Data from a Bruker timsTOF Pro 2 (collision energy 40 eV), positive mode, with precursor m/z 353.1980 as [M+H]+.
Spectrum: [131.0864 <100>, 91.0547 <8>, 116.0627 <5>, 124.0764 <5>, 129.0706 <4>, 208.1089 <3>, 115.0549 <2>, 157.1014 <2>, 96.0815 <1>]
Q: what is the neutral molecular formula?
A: C20H24N4O2
Q: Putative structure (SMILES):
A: n1c(C)noc1C1CC(=O)N(C2CN(Cc3cccc4c3CCC4)C2)C1
